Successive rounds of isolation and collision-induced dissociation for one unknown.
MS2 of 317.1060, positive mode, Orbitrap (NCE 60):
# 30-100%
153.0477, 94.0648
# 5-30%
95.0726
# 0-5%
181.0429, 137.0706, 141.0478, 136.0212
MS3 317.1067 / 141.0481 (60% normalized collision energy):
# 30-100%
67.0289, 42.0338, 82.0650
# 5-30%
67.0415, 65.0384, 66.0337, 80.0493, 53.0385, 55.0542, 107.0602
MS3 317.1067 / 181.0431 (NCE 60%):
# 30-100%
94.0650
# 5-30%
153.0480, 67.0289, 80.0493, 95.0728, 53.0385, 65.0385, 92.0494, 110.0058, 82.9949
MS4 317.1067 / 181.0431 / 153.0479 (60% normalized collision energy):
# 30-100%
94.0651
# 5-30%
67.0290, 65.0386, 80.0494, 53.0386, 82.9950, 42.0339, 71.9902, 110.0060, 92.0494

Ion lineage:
C15H17N4O2S+, minus C9H8N2O2 gives C6H9N2S+
C15H17N4O2S+, minus C7H8N2O gives C8H9N2OS+, minus CO gives C7H9N2S+
1. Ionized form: [M+H]+
2. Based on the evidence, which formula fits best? C15H16N4O2S
3. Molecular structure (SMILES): Cc1cc(C)nc(SCC(=O)NN=Cc2cccc(O)c2)n1
